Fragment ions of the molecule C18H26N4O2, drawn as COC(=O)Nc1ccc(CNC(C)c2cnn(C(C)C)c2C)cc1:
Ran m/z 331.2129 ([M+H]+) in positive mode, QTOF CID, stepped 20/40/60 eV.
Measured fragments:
# > 30 %
109.0764 [C6H9N2+]	331.2134 [C18H27N4O2+]
# 5–30 %
83.0606 [C4H7N2+]	132.0446 [C8H6NO+]	151.1230 [C9H15N2+]	164.0709 [C9H10NO2+]	289.1661 [C15H21N4O2+]
# ≤ 5 %
111.0921 [C6H11N2+]
